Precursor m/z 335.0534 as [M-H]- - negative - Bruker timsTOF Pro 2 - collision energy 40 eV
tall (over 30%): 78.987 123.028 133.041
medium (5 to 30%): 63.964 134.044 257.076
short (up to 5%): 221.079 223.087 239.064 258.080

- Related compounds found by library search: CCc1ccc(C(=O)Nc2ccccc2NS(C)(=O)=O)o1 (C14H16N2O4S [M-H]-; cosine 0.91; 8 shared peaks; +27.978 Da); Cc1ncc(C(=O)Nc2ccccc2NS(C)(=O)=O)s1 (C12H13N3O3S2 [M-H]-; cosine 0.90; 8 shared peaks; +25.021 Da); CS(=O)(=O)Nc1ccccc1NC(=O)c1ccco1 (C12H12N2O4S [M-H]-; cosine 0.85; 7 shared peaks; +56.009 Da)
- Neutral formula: C15H16N2O3S2
- MS2 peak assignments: 257.076 C14H13N2OS-; 133.041 C7H5N2O-; 123.028 C7H7S-; 78.987 CH3O2S-; 63.964 O2S-
- What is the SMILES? CS(=O)(=O)Nc1ccccc1NC(=O)c1cc2c(s1)CCC2
